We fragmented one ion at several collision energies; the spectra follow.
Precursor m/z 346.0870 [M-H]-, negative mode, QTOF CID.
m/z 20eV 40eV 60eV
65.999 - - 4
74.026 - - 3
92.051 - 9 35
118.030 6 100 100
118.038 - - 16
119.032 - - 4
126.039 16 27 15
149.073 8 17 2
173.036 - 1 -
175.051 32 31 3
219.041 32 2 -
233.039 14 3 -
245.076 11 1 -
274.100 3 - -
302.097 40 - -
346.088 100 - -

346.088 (C16H16N3O4S-) rules the low-energy spectrum, and 118.030 (C7H4NO-) rules the high-energy one.
FRAGMENTS	302.097 C15H16N3O2S-, 245.076 C13H13N2OS-, 233.039 C11H9N2O2S-, 219.041 C10H7N2O4-, 175.051 C9H7N2O2-, 149.073 C8H9N2O-, 126.039 C6H8NS-, 118.030 C7H4NO-
FORMULA	C16H17N3O4S
SMILES	CC(C)c1ncc(C(=O)Nc2ccc(C(=O)NCC(=O)O)cc2)s1
